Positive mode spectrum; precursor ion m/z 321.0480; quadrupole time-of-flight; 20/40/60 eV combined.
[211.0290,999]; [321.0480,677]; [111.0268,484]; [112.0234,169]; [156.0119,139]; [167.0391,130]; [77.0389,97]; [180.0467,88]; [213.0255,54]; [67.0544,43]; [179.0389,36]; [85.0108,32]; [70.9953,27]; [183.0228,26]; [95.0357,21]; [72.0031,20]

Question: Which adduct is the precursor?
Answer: [M+H]+
Question: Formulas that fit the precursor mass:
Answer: C13H12N4O2S2 (+1.7 ppm), C7H15Cl2FN6OS (+5.7 ppm), C8H12F4N4OS2 (+5.8 ppm), C12H11ClF2N2O4 (+9.9 ppm); 99 CHNOPSFCl formulas within 10 ppm
Question: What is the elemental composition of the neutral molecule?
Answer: C13H12N4O2S2
Question: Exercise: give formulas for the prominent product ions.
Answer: 211.0290 C7H7N4O2S+; 179.0389 C7H7N4S+; 167.0391 C6H7N4S+; 156.0119 C6H6NO2S+; 111.0268 C6H7S+; 85.0108 C4H5S+
Question: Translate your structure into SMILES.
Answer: Cc1nc(-c2nnc[nH]2)sc1C(=O)OCCc1cccs1
